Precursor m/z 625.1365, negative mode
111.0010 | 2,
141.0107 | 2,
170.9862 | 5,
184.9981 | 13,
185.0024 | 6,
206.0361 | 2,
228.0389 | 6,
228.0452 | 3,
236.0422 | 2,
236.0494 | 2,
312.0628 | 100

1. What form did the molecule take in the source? [2M-H]-
2. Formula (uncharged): C14H16ClNO5
3. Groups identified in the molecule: carboxylic acid; amide; methoxy; benzene ring; morpholine; aryl chloride
4. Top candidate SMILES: COc1ccc(Cl)cc1C(=O)N1CCOC(CC(=O)O)C1
5. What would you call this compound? 2-[4-(5-chloro-2-methoxybenzoyl)morpholin-2-yl]acetic acid
6. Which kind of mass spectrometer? Bruker timsTOF Pro 2
7. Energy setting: 40 eV
8. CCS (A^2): 231.6
